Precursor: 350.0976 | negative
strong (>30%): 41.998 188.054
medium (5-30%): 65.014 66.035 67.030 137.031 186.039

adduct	[M-H]-
candidate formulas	C19H17N3O2S (+2.1 ppm), C10H21Cl2F2N5O2 (+2.4 ppm), C11H18F5N3O2S (+2.5 ppm), C11H21F4N3OS2 (-3.8 ppm), C8H17ClF3N7O3 (+4.3 ppm); 44 CHNOPSFCl formulas within 5 ppm
formula	C19H17N3O2S
fragments	188.054 C11H10NS-, 186.039 C11H8NS-, 137.031 C7H7NS-, 66.035 C4H4N-, 41.998 CNO-
smiles	NC(=O)c1cccc(NC(=O)c2c(-n3cccc3)sc3c2CCC3)c1
instrument	Orbitrap ID-X
collision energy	60% (normalized)
